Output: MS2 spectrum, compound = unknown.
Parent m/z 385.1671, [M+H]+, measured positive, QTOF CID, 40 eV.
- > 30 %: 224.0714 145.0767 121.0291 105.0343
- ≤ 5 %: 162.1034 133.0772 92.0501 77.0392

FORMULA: C23H20N4O2
GROUPS: amide; benzene ring; imidazole
SMILES: c1ccccc1C(=O)Nc1ccc(C(=O)NCCc2nc3ccccc3[nH]2)cc1
